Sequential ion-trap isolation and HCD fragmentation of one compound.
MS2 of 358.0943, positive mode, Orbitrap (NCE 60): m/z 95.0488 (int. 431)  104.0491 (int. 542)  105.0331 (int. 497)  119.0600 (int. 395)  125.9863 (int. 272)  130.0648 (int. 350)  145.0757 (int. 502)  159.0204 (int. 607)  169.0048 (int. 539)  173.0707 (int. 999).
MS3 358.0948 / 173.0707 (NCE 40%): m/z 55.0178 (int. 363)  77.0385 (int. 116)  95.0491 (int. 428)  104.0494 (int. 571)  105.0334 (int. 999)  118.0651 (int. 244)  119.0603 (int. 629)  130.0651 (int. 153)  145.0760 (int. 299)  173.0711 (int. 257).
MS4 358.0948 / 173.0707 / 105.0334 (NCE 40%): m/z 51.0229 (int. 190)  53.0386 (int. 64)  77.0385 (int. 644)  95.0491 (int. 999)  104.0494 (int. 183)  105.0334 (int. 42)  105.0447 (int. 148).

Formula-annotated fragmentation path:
C18H17ClN3O3+, minus C8H8ClNO2 gives C10H9N2O+, minus C3H4N2 gives C7H5O+
{"adduct": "[M+H]+", "formula": "C18H16ClN3O3", "smiles": "c1c(OC)cc(Cl)cc1C(=O)NCCc1nnc(-c2ccccc2)o1"}
